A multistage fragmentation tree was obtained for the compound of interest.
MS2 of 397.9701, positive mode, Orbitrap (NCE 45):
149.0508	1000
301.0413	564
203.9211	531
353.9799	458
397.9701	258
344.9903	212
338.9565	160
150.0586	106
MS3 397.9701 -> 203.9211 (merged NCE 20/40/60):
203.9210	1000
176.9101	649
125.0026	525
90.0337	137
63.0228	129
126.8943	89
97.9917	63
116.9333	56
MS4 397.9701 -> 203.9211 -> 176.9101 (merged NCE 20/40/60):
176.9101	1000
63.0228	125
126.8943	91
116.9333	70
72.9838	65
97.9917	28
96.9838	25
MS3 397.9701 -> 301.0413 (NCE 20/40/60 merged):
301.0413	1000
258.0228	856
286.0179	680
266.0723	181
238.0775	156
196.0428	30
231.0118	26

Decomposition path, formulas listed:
C15H11BrClFN3O2+ -(C9H7FN2O2)-> C6H4BrClN+ -(CHN)-> C5H3BrCl+
C15H11BrClFN3O2+ -(BrH2O)-> C15H9ClFN3O+
1. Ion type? [M+H]+
2. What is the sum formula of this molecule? C15H10BrClFN3O2
3. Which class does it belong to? Benzene and substituted derivatives / Benzoic acids and derivatives
4. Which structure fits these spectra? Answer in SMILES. O=C(O)c1cc2c(ncn2C)c(F)c1Nc1ccc(Br)cc1Cl
